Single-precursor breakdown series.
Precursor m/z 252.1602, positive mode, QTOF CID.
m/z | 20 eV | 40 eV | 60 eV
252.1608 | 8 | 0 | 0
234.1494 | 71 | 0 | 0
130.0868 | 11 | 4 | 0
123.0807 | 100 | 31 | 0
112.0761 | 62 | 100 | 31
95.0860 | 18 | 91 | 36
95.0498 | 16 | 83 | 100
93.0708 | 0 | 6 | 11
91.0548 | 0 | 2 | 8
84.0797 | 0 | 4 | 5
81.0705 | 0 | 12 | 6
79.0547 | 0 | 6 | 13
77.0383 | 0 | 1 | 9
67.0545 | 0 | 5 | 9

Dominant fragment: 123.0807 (C8H11O+) at low energy, 95.0498 (C6H7O+) at high energy.
1. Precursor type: [M+H]+
2. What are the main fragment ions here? 234.1494 C14H20NO2+, 130.0868 C6H12NO2+, 123.0807 C8H11O+, 112.0761 C6H10NO+, 95.0860 C7H11+, 95.0498 C6H7O+, 93.0708 C7H9+, 81.0705 C6H9+
3. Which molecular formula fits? C14H21NO3
4. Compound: rac-(1R,2S)-2-[2-(cyclohex-1-en-1-yl)acetamido]cyclopentane-1-carboxylic acid
5. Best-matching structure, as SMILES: O=C(CC1=CCCCC1)NC1CCCC1C(=O)O
